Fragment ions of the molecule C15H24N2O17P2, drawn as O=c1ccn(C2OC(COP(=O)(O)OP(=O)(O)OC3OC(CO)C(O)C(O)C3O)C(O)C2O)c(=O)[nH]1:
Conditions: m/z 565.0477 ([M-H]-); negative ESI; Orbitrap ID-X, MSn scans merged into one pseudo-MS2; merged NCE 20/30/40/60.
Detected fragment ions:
strong (>30%): 78.959 [O3P-] 323.027 96.970 [H2O4P-] 565.046 [C15H23N2O17P2-]
medium (5-30%): 158.925 [HO6P2-] 241.011 [C6H10O8P-] 111.020 [C4H3N2O2-] 384.982
weak (<5%): 138.980 [C2H4O5P-] 320.977 150.980 [C3H4O5P-] 211.001 [C5H8O7P-] 272.956 120.969 [C2H2O4P-] 280.022
